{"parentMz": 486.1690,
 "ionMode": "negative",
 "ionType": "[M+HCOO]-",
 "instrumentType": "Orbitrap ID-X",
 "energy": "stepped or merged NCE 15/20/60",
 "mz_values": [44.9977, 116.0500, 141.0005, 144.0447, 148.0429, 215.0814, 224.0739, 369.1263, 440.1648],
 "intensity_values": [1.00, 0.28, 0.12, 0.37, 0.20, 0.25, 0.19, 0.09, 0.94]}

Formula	C23H27N3O4S
Neutral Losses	CH2O2 (formic acid from the adduct) to 440.1648
Rdbe	12
Smiles	CCNC(=O)C1Cc2ccccc2N1C(=O)c1ccc(S(=O)(=O)N2CCCCC2)cc1
